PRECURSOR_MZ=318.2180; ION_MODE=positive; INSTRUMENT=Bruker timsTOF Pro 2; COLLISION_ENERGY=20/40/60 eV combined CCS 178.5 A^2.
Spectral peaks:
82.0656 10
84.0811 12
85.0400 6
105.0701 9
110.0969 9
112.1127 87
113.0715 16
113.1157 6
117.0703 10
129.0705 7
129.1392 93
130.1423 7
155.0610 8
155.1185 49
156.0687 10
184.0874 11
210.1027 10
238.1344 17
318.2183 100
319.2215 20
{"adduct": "[M+H]+", "fragments": "238.1344 C15H16N3+; 155.1185 C8H15N2O+; 129.1392 C7H17N2+; 117.0703 C9H9+; 113.0715 C5H9N2O+; 112.1127 C7H14N+; 84.0811 C5H10N+; 82.0656 C5H8N+", "formula": "C18H27N3O2", "smiles": "CCN1CC(C)C(NC(=O)NCC2Cc3ccccc3CO2)C1"}
